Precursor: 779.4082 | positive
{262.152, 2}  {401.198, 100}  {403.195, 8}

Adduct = [2M+Na]+
Formula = C19H30N4O2S
Precursor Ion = C38H60N8NaO4S2+
Smiles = Cc1nc(C)c(C(C)NC(=O)C2CCCN2C(=O)NC2CCCCC2)s1
Instrument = Bruker timsTOF Pro 2
Collision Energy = stepped 20/40/60 eV
Ccs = 271.1
